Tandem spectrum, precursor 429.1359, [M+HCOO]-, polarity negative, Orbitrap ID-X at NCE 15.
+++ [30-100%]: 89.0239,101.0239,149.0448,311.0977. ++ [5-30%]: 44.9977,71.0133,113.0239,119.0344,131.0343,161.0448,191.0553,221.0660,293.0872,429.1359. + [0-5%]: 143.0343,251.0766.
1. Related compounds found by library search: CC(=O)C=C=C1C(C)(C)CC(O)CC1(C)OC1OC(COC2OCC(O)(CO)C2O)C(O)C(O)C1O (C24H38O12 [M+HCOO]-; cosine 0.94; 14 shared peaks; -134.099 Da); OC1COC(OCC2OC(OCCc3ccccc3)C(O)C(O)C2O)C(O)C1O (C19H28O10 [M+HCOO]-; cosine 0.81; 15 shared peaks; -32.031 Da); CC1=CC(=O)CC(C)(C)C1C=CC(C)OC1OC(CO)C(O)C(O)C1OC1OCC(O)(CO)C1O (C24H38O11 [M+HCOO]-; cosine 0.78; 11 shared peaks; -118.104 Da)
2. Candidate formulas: C13H24N2O11 (-0.8 ppm), C15H27ClFN2O4P (-1.0 ppm), C9H24Cl2F2N8O2 (+2.5 ppm), C14H25FN2O7S (+2.7 ppm), C10H16F4N10O2 (-4.4 ppm); 63 CHNOPSFCl formulas within 5 ppm
3. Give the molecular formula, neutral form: C13H24N2O11
4. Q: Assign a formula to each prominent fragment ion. 311.0977 C11H19O10-; 149.0448 C5H9O5-; 101.0239 C4H5O3-
5. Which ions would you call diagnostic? 113.0239 = hexuronic-acid or hexose ring fragment
6. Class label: Organic oxygen compounds > Organooxygen compounds
7. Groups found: alcohol, glycoside
8. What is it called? Macrozamin
9. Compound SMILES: C[N+]([O-])=NCOC1OC(COC2OCC(O)C(O)C2O)C(O)C(O)C1O
10. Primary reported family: Zamiaceae
